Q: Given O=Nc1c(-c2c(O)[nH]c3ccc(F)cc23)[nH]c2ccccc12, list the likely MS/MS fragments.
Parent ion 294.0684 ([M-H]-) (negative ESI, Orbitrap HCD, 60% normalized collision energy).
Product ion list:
41.9981, int 445; 174.0227, int 67; 175.0309, int 416; 215.0606, int 94; 235.0670, int 639; 263.0617, int 411; 264.0695, int 999
